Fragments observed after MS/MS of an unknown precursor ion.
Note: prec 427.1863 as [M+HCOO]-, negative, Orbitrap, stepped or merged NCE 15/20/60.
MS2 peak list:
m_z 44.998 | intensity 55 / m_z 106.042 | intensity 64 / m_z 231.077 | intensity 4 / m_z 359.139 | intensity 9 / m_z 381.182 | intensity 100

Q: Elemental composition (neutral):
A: C22H26N2O4
Q: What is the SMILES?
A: CCOc1ccc(CC(=O)Nc2ccc(N3CCCCC3=O)c(OC)c2)cc1
